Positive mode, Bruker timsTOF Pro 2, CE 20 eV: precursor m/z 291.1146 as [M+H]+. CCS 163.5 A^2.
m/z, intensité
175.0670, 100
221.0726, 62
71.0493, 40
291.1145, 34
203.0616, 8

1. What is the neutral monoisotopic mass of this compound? 290.1067
2. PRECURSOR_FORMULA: C15H16FN2O3+
3. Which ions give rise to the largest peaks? 221.0726 C11H10FN2O2+; 175.0670 C10H8FN2+; 71.0493 C4H7O+
4. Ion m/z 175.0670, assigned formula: C10H8FN2+
5. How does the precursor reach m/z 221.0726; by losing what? C4H6O
6. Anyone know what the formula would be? C15H15FN2O3
7. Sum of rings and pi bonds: 9
8. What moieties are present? ester, benzene ring, pyrazole, aryl fluoride
9. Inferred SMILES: O=C(Cc1ccn(-c2ccc(F)cc2)n1)OC1CCOC1
